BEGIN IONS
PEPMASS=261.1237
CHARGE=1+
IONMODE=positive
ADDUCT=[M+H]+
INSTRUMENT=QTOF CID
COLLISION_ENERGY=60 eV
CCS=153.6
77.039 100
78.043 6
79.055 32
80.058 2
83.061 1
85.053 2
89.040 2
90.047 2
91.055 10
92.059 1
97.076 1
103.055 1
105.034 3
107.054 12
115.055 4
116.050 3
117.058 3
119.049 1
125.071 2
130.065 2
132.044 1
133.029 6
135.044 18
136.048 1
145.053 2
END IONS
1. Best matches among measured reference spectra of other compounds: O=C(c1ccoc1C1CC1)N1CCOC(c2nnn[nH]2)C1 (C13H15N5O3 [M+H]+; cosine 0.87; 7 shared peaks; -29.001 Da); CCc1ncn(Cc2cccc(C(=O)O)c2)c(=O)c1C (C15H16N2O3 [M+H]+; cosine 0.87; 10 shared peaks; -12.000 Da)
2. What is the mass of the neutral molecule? 260.1161
3. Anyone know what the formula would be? C14H16N2O3
4. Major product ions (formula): 135.044 C8H7O2+; 79.055 C6H7+; 77.039 C6H5+
5. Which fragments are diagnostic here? 105.034 = benzoyl, 91.055 = benzyl/tropylium, 77.039 = phenyl
6. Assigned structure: Cc1noc(C)c1N(C)Cc1ccccc1C(=O)O
